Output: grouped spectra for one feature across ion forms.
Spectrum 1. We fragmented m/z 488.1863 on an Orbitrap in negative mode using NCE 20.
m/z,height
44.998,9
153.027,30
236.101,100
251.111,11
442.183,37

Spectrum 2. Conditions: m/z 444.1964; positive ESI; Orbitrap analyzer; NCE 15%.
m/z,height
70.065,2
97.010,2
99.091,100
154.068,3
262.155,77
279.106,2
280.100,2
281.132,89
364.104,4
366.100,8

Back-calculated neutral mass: 443.1881 from 488.1863 as [M+HCOO]-, 443.1891 from 444.1964 as [M+H]+.
Q: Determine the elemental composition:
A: C21H23F2N7O2
Q: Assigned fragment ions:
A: from the [M+HCOO]- precursor, 251.111 C12H13F2N4-
Q: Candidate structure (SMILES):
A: CCOc1ccccc1NC(=O)N1CCN(Cc2nnnn2-c2ccc(F)c(F)c2)CC1
